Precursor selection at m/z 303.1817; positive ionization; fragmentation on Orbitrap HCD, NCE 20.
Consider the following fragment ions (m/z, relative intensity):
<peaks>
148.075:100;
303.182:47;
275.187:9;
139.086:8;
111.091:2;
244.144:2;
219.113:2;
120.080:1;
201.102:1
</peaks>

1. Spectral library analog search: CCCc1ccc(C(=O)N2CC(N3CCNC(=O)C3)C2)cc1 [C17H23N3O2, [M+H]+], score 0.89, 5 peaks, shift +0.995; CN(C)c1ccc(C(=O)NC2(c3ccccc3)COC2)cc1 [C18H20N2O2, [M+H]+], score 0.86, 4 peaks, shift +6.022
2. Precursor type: [M+H]+
3. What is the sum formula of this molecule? C16H22N4O2
4. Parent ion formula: C16H23N4O2+
5. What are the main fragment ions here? 275.187 C15H23N4O+; 148.075 C9H10NO+; 139.086 C7H11N2O+
6. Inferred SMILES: CN(C)c1cccc(C(=O)N2CC(N3CCNC(=O)C3)C2)c1
